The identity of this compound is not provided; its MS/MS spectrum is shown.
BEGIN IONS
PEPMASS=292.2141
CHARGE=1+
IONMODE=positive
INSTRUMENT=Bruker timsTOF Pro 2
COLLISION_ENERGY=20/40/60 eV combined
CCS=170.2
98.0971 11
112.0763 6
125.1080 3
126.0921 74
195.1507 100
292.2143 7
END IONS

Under [M+H]+, neutral M equals 292.2141 - 1.0073 = 291.2068 Da.
Neutral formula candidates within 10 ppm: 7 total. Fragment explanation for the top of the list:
C12H26FN5O2 -0.8 ppm, 100%
C13H30N3O2P -2.5 ppm, 100%
C15H25N5O +3.1 ppm, 100%
C12H29N5OS -8.4 ppm, 48%
Tie-break: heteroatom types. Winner C15H25N5O (+3.1 ppm, RDBE 6); runner-up C12H26FN5O2 needs more element kinds.
Explaining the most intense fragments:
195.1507 C11H19N2O+, loss of C4H7N3
126.0921 C7H12NO+, loss of C8H14N4
112.0763 C6H10NO+, loss of C9H16N4
98.0971 C6H12N+, loss of C9H14N4O
Identified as CCc1nncn1CCNC(=O)C1CCCNC1C1CC1 (molecular formula C15H25N5O).
